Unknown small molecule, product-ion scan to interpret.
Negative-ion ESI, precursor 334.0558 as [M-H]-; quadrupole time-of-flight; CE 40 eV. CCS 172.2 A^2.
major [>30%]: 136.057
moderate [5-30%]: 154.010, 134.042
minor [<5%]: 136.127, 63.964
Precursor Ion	C16H13FNO4S-
Fragments	136.057 C8H7FN-; 134.042 C8H5FN-; 63.964 O2S-
Formula	C16H14FNO4S
Groups	carboxylic acid, aniline nitrogen, sulfonamide, benzene ring, aryl fluoride
Smiles	c1c(S(=O)(=O)N2CCc3ccc(F)cc32)ccc(C)c1C(=O)O
